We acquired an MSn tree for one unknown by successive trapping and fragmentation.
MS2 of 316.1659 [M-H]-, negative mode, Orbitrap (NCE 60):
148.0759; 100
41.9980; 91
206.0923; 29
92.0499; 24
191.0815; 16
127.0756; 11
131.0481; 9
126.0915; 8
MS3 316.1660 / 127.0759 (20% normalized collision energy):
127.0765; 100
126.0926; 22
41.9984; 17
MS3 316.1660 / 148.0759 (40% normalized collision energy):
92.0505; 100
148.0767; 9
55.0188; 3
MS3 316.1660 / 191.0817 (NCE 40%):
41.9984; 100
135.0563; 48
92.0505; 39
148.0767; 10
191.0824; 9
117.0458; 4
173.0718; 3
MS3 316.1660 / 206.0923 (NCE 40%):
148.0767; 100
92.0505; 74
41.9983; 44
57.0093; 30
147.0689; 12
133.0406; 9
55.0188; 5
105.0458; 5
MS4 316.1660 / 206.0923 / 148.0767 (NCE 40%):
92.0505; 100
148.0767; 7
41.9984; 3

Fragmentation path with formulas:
C17H22N3O3-, minus C8H12N2O2 gives C9H10NO-
C17H22N3O3-, minus C7H11NO gives C10H11N2O2-
C17H22N3O3-, minus C7H10O gives C10H12N3O2-, minus CH2N2O gives C9H10NO-
1. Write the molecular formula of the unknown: C17H23N3O3
2. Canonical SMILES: CCC(=O)Nc1ccc(C(=O)NNC(=O)C2CCCCC2)cc1
